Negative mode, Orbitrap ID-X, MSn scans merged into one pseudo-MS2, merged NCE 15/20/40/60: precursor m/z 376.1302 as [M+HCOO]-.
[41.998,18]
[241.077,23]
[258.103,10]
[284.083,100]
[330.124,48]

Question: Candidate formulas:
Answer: C20H17N3O2 (-0.2 ppm), C12H27ClNO5P (+1.4 ppm), C13H17N9S (-2.3 ppm); 28 CHNOPSFCl formulas within 5 ppm
Question: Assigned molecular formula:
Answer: C20H17N3O2
Question: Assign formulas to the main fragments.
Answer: 330.124 C20H16N3O2-, 284.083 C18H10N3O-, 241.077 C17H9N2-
Question: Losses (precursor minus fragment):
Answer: CH2O2 (formic acid from the adduct) to 330.124
Question: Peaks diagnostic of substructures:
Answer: 41.998 = cyanate
Question: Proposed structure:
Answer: CCOC(=O)Nc1cccc(-c2nccc3c2[nH]c2ccccc23)c1
